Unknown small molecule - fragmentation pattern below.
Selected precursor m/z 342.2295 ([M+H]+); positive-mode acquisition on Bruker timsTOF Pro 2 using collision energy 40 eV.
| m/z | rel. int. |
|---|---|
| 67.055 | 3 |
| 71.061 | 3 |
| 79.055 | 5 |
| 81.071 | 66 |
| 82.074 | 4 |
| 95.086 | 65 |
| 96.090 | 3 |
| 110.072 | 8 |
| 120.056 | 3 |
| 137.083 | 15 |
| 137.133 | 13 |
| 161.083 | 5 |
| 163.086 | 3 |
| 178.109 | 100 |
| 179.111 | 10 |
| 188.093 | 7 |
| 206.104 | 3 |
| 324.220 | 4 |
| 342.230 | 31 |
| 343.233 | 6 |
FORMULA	C19H27N5O
RDBE	9
SMILES	Cn1cc(-c2nn(C)cc2NC(=O)C2CCC3CCCCC3C2)cn1
